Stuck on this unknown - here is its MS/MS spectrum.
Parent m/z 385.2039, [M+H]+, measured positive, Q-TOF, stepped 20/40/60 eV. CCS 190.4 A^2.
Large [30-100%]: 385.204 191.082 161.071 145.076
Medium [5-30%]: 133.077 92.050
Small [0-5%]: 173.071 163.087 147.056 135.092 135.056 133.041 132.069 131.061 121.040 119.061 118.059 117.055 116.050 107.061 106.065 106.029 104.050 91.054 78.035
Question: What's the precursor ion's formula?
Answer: C21H26FN4O2+
Question: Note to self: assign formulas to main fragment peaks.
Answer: 191.082 C10H11N2O2+, 161.071 C9H9N2O+, 145.076 C9H9N2+, 133.077 C8H9N2+, 92.050 C6H6N+
Question: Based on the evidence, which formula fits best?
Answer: C21H25FN4O2
Question: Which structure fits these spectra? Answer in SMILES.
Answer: CC1CN(c2ccccc2F)CCN1C(=O)c1cccnc1N1CCOCC1
